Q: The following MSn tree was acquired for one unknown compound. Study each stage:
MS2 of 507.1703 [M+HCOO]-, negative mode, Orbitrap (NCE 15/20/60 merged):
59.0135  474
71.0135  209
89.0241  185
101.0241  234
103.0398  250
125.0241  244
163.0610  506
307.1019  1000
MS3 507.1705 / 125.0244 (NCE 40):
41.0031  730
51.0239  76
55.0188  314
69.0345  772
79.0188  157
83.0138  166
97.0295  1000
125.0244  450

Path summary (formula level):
C21H31O14-, minus C15H26O11 gives C6H5O3-
{"formula": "C20H30O12", "class": "Organic oxygen compounds > Organooxygen compounds > Carbohydrates and carbohydrate conjugates", "smiles": "COc1ccc(OC2OC(COC3OC(C)C(O)C(O)C3O)C(O)C(O)C2O)cc1OC"}
